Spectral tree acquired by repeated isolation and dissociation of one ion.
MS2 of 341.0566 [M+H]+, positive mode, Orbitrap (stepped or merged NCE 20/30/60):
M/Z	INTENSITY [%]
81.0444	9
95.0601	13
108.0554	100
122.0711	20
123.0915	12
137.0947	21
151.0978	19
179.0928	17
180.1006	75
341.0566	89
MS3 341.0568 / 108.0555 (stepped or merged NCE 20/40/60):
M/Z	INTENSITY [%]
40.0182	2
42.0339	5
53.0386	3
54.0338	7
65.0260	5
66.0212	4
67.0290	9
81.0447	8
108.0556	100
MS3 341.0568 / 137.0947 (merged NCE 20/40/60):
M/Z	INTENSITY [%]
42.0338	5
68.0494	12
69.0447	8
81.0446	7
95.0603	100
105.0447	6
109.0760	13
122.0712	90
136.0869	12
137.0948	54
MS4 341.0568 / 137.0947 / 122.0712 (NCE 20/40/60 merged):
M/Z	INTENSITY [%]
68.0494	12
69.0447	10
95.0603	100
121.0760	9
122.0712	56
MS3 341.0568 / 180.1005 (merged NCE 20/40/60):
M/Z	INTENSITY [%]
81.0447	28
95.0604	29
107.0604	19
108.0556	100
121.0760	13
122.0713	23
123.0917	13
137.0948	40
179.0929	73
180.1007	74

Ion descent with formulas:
C14H15Cl2N4O2+, minus C9H9Cl2NO2 gives C5H6N3+
C14H15Cl2N4O2+, minus C6H3Cl2O gives C8H12N4O+
{"formula": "C14H14Cl2N4O2", "smiles": "CC(Oc1cc(Cl)ccc1Cl)C(=O)NN=Cc1ccnn1C", "name": "2-(2,5-dichlorophenoxy)-N'-[(E)-(1-methyl-1H-pyrazol-5-yl)methylidene]propanehydrazide"}
